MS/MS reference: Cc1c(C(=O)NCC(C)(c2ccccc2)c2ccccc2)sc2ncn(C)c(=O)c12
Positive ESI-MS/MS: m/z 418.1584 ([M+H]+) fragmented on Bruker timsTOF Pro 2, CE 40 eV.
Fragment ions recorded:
<masses>91.0553 115.0552 117.0710 167.0865 179.0281 181.0444 195.1177 207.0231 224.0501</masses>
<heights>34.0 4.8 24.2 5.8 2.9 3.5 7.5 100.0 6.5</heights>
<ion>"" "C9H7+" "C9H9+" "C13H11+" "C8H7N2OS+" "C8H9N2OS+" "C15H15+" "" ""</ion>
CCS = 201.2
